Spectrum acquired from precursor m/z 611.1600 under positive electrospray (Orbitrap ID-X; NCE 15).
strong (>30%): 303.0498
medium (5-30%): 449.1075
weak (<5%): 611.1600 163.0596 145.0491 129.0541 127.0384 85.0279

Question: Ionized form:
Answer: [M+H]+
Question: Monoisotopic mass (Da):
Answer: 610.1534
Question: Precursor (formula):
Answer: C27H31O16+
Question: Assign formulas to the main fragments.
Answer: 449.1075 C21H21O11+, 303.0498 C15H11O7+, 145.0491 C6H9O4+
Question: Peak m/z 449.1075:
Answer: C21H21O11+
Question: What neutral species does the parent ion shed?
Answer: C6H10O5 (an anhydrohexose) to 449.1075
Question: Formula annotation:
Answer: C27H30O16
Question: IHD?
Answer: 13
Question: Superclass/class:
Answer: Phenylpropanoids and polyketides > Flavonoids
Question: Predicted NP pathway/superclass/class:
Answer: Shikimates and Phenylpropanoids > Flavonoids > Flavonols
Question: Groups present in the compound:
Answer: phenol, alcohol, glycoside, benzene ring
Question: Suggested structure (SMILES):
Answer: CC1OC(Oc2cc(O)c3c(=O)c(O)c(-c4ccc(O)cc4)oc3c2O)C(O)C(OC2OC(CO)C(O)C(O)C2O)C1O
Question: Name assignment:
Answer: Rhodiosin
Question: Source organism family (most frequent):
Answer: Crassulaceae
